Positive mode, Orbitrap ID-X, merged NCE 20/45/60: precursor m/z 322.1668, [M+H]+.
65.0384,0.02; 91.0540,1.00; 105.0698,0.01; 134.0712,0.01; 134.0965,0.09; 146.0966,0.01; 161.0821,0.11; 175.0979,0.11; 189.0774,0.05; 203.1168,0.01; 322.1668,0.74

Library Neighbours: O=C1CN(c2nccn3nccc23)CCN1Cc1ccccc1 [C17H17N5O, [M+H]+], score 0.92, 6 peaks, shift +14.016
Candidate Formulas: C18H19N5O (+1.8 ppm), C7H22ClF2N9O (-2.7 ppm), C10H23N7O3S (+3.8 ppm), C14H27NO5S (-4.6 ppm); 14 CHNOPSFCl formulas within 5 ppm
Formula: C18H19N5O
Smiles: c1ccccc1CN1CCN(c2nc3cccnc3n2C)CC1=O
